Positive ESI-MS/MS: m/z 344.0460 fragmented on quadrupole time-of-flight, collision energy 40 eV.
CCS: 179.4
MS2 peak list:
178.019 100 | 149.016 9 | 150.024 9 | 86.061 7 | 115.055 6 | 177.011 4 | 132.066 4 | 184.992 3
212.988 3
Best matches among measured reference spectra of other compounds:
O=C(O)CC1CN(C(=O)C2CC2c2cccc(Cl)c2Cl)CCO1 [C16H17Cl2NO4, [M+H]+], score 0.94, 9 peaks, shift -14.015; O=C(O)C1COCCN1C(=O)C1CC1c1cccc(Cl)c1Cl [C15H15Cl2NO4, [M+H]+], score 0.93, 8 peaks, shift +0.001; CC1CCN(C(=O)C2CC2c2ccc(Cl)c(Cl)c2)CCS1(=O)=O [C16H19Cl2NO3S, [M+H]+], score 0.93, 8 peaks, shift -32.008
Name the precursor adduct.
[M+H]+
Candidate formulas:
C15H15Cl2NO4 (+2.7 ppm), C21H10ClNO2 (-3.7 ppm), C8H17ClF3N3O2S2 (-4.5 ppm), C13H12F2N3O2PS (+9.1 ppm), C19H6F5N (-9.7 ppm); 112 CHNOPSFCl formulas within 10 ppm
Elemental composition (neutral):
C15H15Cl2NO4
Annotated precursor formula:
C15H16Cl2NO4+
Structure, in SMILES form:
O=C(O)C1COCCN1C(=O)C1CC1c1ccc(Cl)c(Cl)c1
